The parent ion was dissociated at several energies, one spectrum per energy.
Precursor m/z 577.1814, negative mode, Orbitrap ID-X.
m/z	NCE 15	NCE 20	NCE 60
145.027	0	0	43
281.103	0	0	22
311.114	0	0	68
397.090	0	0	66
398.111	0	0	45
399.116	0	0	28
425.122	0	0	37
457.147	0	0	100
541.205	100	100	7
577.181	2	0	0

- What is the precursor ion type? [M+Cl]-
- MS2 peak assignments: 541.205 C28H28F3N4O4-; 145.027 C7H4F3-
- Formula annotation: C28H29F3N4O4
- Candidate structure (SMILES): Cc1ncc(NC(=O)c2cccc(C(F)(F)F)c2)cc1-c1cnc(OC2CCOCC2)c(N2CCOCC2)c1
